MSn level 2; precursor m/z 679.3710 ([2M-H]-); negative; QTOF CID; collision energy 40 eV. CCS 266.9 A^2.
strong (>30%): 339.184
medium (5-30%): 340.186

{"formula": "C19H24N4O2"}
